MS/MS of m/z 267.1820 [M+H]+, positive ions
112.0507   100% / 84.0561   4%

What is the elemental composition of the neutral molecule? C13H22N4O2. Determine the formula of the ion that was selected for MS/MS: C13H23N4O2+. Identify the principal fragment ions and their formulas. 112.0507 C4H6N3O+; 84.0561 C3H6N3+. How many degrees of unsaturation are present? 5. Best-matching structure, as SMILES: C1CCCCC1CN(C)C(=O)Cn1cnn(C)c1=O. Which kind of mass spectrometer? Bruker timsTOF Pro 2. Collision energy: 60 eV. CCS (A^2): 163.4.
